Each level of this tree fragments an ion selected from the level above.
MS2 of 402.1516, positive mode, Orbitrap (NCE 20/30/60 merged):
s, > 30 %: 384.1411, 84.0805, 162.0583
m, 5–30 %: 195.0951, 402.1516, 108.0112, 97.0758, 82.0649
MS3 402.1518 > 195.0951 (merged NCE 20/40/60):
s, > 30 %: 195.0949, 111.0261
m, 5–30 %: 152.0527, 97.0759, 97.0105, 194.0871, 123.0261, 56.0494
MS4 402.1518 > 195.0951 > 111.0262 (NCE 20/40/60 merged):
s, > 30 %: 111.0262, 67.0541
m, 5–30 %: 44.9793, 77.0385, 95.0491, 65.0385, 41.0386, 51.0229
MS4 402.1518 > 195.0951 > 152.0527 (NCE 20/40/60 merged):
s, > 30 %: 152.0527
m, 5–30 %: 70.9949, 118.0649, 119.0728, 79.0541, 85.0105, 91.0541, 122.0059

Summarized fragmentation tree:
C17H28N3O4S2+ -(C7H13NO4S)-> C10H15N2S+ -(C4H8N2)-> C6H7S+
C17H28N3O4S2+ -(C7H13NO4S)-> C10H15N2S+ -(C2H5N)-> C8H10NS+
So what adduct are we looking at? [M+H]+
Predicted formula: C17H27N3O4S2
Assigned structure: C1CN(C(=O)C2CCN(S(C)(=O)=O)CC2)CCN1CC(O)c1cccs1
